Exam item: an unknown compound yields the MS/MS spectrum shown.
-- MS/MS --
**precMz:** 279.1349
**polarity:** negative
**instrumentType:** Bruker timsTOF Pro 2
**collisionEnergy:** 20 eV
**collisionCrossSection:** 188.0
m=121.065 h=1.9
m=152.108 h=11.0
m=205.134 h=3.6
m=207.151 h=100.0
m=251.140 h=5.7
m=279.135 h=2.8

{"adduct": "[M-H]-", "formula": "C14H20N2O4", "smiles": "O=C(O)C(=O)N1CCN(C(=O)CC2=CCCCC2)CC1"}
